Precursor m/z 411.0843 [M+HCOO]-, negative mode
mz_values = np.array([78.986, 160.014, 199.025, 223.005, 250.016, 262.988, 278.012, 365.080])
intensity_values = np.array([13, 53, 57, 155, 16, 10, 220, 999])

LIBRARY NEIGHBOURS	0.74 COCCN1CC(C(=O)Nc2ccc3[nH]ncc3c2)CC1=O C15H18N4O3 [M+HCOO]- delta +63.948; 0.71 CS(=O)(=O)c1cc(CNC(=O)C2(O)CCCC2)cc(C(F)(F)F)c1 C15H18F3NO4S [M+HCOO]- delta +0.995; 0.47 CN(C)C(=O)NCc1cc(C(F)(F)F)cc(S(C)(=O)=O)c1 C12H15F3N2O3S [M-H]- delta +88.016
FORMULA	C14H17F3N2O4S
FRAGMENTS	365.080 C14H16F3N2O4S-
SMILES	CS(=O)(=O)c1cc(CNC(=O)N2CCOCC2)cc(C(F)(F)F)c1
INSTRUMENT	Bruker timsTOF Pro 2
COLLISION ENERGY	20/40/60 eV combined
CCS	186.6
